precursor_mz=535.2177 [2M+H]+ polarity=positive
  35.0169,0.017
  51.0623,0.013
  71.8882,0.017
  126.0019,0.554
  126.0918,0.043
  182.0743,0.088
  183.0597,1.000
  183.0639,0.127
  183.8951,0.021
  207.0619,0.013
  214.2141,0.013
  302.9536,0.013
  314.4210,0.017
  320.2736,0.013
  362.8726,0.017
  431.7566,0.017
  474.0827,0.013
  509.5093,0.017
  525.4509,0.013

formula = C12H17N3O2S
smiles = CN1CCN(C(=O)c2cc(C)sn2)C(CC)C1=O
name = 3-ethyl-1-methyl-4-(5-methyl-1,2-thiazole-3-carbonyl)piperazin-2-one
instrument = Bruker timsTOF Pro 2
collision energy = 60 eV
ccs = 210.9
